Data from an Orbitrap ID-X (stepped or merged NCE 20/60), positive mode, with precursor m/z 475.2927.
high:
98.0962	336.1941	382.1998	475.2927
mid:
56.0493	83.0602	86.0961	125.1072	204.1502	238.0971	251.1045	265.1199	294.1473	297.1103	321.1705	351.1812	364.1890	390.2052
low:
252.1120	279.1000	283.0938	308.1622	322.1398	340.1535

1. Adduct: [M+H]+
2. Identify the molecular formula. C26H34N8O
3. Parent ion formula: C26H35N8O+
4. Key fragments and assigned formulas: 336.1941 C18H22N7+, 98.0962 C6H12N+, 56.0493 C3H6N+
5. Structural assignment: CC(C)N1CCN(c2ccc(Nc3ncc4cc5n(c4n3)C3(CCCCC3)CNC5=O)nc2)CC1
6. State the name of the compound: Lerociclib
